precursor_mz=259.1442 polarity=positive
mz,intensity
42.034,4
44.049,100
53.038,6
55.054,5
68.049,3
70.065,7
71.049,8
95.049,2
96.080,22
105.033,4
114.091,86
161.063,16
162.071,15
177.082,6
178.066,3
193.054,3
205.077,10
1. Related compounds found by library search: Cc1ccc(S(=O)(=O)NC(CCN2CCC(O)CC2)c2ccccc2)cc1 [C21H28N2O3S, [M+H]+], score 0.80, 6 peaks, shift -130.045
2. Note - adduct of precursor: [M+H]+
3. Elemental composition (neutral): C15H18N2O2
4. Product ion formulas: 71.049 C4H7O+, 70.065 C4H8N+, 55.054 C4H7+, 53.038 C4H5+, 44.049 C2H6N+, 42.034 C2H4N+
5. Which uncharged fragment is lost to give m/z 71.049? C11H12N2O
6. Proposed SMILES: OC1CCN(Cc2cc(-c3ccccc3)on2)CC1
7. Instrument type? Orbitrap ID-X
8. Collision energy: NCE 60
